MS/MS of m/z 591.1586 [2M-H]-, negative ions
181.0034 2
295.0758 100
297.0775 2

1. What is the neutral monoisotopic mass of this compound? 296.0831
2. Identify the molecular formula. C13H16N2O4S
3. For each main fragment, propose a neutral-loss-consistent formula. 295.0758 C13H15N2O4S-
4. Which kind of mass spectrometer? Bruker timsTOF Pro 2
5. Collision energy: 20 eV
6. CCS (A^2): 230.2
